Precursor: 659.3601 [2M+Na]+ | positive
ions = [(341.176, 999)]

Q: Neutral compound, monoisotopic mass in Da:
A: 318.1856
Q: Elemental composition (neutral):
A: C17H23FN4O
Q: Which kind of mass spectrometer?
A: Bruker timsTOF Pro 2
Q: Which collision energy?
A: 40 eV
Q: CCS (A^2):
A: 264.2
